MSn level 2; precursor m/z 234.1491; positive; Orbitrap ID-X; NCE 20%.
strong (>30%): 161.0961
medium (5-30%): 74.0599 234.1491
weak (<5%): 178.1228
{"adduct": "[M+H]+", "formula": "C14H19NO2", "name": "8-M-PDOT", "smiles": "c12cccc(OC)c1CC(NC(=O)CC)CC2"}
